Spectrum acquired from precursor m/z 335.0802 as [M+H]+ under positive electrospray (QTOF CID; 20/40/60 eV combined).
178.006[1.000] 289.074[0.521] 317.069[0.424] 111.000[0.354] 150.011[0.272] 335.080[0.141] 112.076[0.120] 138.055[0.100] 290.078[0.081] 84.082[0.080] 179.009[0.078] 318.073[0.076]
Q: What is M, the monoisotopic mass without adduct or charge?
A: 334.0720
Q: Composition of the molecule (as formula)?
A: C16H15ClN2O4
Q: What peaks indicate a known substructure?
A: 84.082 = tetrahydropyridinium (piperidine type)
Q: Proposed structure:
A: O=C(O)C1CCCN(C(=O)c2cc(-c3cccc(Cl)c3)no2)C1
